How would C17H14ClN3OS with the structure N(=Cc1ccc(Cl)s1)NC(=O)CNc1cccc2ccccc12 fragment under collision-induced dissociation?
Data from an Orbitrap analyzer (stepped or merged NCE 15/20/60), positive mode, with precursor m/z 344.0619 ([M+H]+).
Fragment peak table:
productMz:43.0290, i:26, annotation:CH3N2+
productMz:97.0104, i:23
productMz:128.0618, i:64, annotation:C10H8+
productMz:129.0697, i:822, annotation:C10H9+
productMz:143.0728, i:243, annotation:C10H9N+
productMz:143.9668, i:99, annotation:C5H3ClNS+
productMz:144.9746, i:33
productMz:145.9823, i:66, annotation:C5H5ClNS+
productMz:154.0650, i:70, annotation:C11H8N+
productMz:156.0805, i:1000, annotation:C11H10N+
productMz:160.9932, i:587, annotation:C5H6ClN2S+
productMz:172.9935, i:27, annotation:C6H6ClN2S+
productMz:181.0760, i:214, annotation:C12H9N2+
productMz:184.0756, i:937, annotation:C12H10NO+
productMz:326.0517, i:175, annotation:C17H13ClN3S+
productMz:344.0614, i:290, annotation:C17H15ClN3OS+
